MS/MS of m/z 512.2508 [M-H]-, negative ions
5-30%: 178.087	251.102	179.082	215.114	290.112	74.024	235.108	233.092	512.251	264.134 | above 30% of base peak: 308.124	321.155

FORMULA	C26H35N5O6
RDBE	12
CLASS	Amino acids, peptides, and analogues
SMILES	CC(NC(=O)C(N)Cc1ccc(O)cc1)C(=O)NCC(=O)N(C)C(Cc1ccccc1)C(=O)NCCO
NAME	DAMGO
INSTRUMENT	Orbitrap ID-X
COLLISION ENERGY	NCE 30%
